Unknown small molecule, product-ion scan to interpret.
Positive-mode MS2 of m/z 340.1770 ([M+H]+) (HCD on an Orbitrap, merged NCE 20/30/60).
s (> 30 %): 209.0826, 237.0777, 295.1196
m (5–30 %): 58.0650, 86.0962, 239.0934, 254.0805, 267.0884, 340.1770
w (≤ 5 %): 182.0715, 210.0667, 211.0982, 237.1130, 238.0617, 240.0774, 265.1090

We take [M+H]+, so the intact neutral weighs 340.1770 - 1.0073 = 339.1697 Da.
The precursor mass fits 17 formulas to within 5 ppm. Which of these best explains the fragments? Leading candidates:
C9H23FN9O2P +0.3 ppm, 91%
C18H21N5O2 +0.6 ppm, 93%
C10H22F5N5O2 +1.1 ppm, 90%
Result: C18H21N5O2 (+0.6 ppm, RDBE 11). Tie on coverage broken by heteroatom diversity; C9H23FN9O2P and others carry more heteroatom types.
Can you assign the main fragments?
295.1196 C16H15N4O2+, loss of dimethylamine or ethylamine (C2H7N)
267.0884 C14H11N4O2+, loss of C4H11N
239.0934 C13H11N4O+, loss of C5H11NO
237.0777 C13H9N4O+, loss of C5H13NO
209.0826 C12H9N4+, loss of C6H13NO2
86.0962 C5H12N+, loss of C13H10N4O2
58.0650 C3H8N+, loss of C15H14N4O2; dimethyliminium
Bond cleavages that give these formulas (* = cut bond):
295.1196 *CCCNc1ccn2ncc(-c3ccc4c(c3)OCO4)c2n1
267.0884 *CNc1ccn2ncc(-c3ccc4c(c3)OCO4)c2n1
86.0962 *CCCN(C)C
58.0650 *CN(C)C
Compound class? Pyrazolopyrimidines / Pyrazolo1,5-apyrimidines
The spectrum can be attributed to RET-IN-3, C18H21N5O2, CN(C)CCCNc1ccn2ncc(-c3ccc4c(c3)OCO4)c2n1.
